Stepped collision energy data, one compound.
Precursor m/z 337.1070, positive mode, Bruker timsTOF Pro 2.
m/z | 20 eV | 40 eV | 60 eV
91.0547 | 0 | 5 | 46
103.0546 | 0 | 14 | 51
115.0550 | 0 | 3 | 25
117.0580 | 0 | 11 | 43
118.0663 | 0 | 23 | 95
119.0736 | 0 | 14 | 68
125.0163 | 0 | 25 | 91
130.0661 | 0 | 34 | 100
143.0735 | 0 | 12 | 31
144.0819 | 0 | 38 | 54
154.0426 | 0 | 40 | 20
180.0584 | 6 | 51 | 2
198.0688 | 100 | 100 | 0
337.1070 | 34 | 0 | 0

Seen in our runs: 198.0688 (C10H13ClNO+) tops the low-energy scan, 130.0661 (C9H8N+) tops the high-energy scan.
Adduct: [M+H]+
Fragments: 198.0688 C10H13ClNO+; 180.0584 C10H11ClN+; 154.0426 C8H9ClN+; 144.0819 C10H10N+; 143.0735 C10H9N+; 130.0661 C9H8N+; 125.0163 C7H6Cl+; 119.0736 C8H9N+
Formula: C15H17ClN4O3
Smiles: Cc1nonc1CNC(=O)N1CCOC(c2ccccc2Cl)C1
